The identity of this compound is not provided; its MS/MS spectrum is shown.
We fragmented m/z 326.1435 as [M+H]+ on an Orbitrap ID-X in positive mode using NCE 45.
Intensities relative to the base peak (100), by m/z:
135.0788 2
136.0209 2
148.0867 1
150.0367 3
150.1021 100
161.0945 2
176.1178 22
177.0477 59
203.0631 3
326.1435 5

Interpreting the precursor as [M+H]+ gives M = 326.1435 - 1.0073, i.e. 325.1362 Da.
Searched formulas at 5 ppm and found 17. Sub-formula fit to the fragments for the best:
C11H18F3N5O3 +0.2 ppm, 84%
C17H19N5S +0.3 ppm, 100%
C16H21ClFN3O +1.6 ppm, 67%
C14H20FN5OS -3.2 ppm, 100%
Equal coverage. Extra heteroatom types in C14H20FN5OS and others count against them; C17H19N5S stands (+0.3 ppm, RDBE 11).
Major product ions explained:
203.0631 C11H11N2S+, loss of C6H9N3
177.0477 C9H9N2S+, loss of C8H11N3
176.1178 C10H14N3+, loss of C7H6N2S
150.1021 C8H12N3+, loss of C9H8N2S
These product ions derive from c1cccc2sc(N3CCN(c4ncc(CC)cn4)CC3)nc12, molecular formula C17H19N5S.
